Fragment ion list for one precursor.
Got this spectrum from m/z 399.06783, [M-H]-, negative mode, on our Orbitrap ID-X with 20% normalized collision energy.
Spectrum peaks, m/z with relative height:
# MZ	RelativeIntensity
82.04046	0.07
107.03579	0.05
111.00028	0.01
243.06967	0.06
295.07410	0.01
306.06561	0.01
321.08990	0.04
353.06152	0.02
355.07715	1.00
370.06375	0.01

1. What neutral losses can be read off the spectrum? CO2 (carbon dioxide) to 355.07715
2. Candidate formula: C19H17ClN4O2S
3. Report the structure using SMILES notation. Cc1sc2c(c1C)C(c1ccc(Cl)cc1)=NC(CC(=O)O)c1nnc(C)n1-2
